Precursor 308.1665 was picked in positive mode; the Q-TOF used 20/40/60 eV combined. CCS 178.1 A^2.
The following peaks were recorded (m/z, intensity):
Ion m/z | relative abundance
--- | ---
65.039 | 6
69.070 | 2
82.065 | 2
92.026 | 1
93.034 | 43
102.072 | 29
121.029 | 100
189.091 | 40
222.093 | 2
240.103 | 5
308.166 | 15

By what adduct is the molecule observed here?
[M+H]+
The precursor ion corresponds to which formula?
C17H23FNO3+
Assign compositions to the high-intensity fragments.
189.091 C12H13O2+, 121.029 C7H5O2+, 102.072 C5H9FN+, 93.034 C6H5O+, 65.039 C5H5+
Interpret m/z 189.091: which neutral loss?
C5H10FNO
Suggest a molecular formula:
C17H22FNO3
2D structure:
CC(C)=CCOc1cccc(C(=O)N2CC(F)CC2CO)c1
